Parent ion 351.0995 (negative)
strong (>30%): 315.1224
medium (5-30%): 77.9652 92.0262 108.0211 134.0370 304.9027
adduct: [M+Cl]-
formula: C18H20O5
fragments: 315.1224 C18H19O5-; 134.0370 C8H6O2-; 92.0262 C6H4O-
np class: Shikimates and Phenylpropanoids / Flavonoids
name: Loureirin B
smiles: COc1cc(OC)c(CCC(=O)c2ccc(O)cc2)c(OC)c1
reported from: Garcinia dulcis
instrument: Orbitrap ID-X
collision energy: merged NCE 15/20/60
